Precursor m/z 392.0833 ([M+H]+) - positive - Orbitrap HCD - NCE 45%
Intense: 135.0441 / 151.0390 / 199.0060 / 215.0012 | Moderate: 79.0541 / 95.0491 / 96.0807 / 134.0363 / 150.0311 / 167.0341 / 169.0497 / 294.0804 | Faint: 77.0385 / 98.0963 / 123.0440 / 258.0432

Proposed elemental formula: C15H21NO7S2. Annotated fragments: 199.0060 C8H7O4S+, 151.0390 C8H7O3+, 135.0441 C8H7O2+. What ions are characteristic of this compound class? 135.0441 = methylenedioxybenzyl or methoxybenzoyl. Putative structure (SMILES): c1c(S(=O)(=O)N2CCCC(S(C)(=O)=O)CC2)ccc(OC)c1C(=O)O.
